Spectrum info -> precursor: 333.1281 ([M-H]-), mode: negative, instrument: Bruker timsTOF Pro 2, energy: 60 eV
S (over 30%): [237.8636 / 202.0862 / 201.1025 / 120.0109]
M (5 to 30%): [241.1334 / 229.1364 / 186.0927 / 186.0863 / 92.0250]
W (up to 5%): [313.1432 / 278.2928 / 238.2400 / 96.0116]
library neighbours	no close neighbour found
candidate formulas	C8H24FN6O3PS (+0.5 ppm), C17H22N2O3S (+0.8 ppm), C20H18F4 (+2.7 ppm); 60 CHNOPSFCl formulas within 10 ppm
formula	C17H22N2O3S
fragments	186.0927 C12H12NO-, 120.0109 C3H6NO2S-, 92.0250 C6H4O-
smiles	C=CCNS(=O)(=O)c1ccc(C(=O)N2CCC3(CCC3)C2)cc1
